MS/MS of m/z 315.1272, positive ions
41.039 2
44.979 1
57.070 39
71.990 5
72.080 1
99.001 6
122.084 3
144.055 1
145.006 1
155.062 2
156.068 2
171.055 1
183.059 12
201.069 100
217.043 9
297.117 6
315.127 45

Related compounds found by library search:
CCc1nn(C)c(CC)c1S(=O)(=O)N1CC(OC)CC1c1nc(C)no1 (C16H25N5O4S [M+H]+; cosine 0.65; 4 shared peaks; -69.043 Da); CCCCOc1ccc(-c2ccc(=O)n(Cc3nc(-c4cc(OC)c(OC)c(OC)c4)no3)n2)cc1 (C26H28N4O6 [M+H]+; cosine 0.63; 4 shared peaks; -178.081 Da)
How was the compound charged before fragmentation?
[M+H]+
Molecule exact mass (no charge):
314.1201
What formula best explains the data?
C16H18N4OS
Which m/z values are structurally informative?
57.070 = butyl cation
Functional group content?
amide, benzene ring, indole, thiazole
Enter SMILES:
CC(C)CNc1nc(C(=O)Nc2cccc3[nH]ccc23)cs1
Instrument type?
Orbitrap ID-X, MSn scans merged into one pseudo-MS2
Which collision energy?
stepped or merged NCE 20/30/40/60
